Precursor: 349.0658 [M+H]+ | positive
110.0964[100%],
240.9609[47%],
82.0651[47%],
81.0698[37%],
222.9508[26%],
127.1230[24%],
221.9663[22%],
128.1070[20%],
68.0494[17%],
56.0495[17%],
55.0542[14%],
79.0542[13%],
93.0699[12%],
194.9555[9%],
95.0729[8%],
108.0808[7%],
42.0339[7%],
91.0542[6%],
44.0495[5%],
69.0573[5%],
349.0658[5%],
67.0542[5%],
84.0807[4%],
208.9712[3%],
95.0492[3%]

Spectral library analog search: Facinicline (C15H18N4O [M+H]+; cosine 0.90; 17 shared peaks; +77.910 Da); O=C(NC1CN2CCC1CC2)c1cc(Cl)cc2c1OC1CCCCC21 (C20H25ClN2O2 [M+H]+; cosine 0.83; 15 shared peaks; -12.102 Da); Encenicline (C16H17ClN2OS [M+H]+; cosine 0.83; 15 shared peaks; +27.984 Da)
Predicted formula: C15H17BrN4O
What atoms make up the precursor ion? C15H18BrN4O+
Peak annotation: 110.0964 C7H12N+; 82.0651 C5H8N+; 81.0698 C6H9+
Which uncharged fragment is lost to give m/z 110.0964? C8H6BrN3O
What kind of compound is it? Benzoic acids and derivatives
Report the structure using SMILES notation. O=C(NC1CN2CCC1CC2)c1cc(Br)cc2[nH]cnc12
Instrument: Orbitrap ID-X
Energy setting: 60% (normalized)
